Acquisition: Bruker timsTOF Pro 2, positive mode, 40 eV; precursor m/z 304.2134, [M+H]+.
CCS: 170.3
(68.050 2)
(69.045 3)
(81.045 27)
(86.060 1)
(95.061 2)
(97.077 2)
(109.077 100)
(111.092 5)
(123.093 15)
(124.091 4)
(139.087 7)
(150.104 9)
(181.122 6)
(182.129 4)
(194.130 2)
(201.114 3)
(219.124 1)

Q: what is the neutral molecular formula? C16H25N5O
Formula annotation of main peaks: 150.104 C8H12N3+, 139.087 C7H11N2O+, 123.093 C7H11N2+, 109.077 C6H9N2+, 81.045 C4H5N2+
Which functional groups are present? tertiary amine; morpholine; pyrazole
Proposed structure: Cc1n[nH]c(C)c1C1COCCN1Cc1ccnn1C(C)C
Proposed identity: 3-(3,5-dimethyl-1H-pyrazol-4-yl)-4-{[1-(propan-2-yl)-1H-pyrazol-5-yl]methyl}morpholine
